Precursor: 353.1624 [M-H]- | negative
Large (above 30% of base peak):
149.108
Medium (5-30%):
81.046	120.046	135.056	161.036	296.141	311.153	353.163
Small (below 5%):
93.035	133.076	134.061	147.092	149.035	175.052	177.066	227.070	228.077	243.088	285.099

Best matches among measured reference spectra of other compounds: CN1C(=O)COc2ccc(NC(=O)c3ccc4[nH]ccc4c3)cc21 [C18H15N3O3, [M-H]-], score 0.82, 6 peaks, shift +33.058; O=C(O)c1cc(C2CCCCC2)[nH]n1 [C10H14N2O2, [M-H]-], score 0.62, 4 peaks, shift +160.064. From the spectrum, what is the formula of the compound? C19H22N4O3. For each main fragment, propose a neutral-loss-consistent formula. 311.153 C17H19N4O2-; 296.141 C17H18N3O2-; 228.077 C12H10N3O2-; 161.036 C8H5N2O2-; 149.108 C9H13N2-; 135.056 C7H7N2O-; 120.046 C7H6NO-; 81.046 C4H5N2-. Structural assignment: Cc1c(C(=O)Nc2ccc3c(c2)N(C)C(=O)CO3)cnn1C1CCCC1. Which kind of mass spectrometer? Bruker timsTOF Pro 2. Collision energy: 40 eV. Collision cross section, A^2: 196.5.
